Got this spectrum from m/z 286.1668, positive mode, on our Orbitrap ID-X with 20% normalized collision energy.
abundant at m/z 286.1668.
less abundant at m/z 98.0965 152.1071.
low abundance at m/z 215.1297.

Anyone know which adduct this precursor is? [M+H]+. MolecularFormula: C15H19N5O. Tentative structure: C=CC(=O)N1CC(Nc2ncnc3[nH]ccc23)CCC1C.
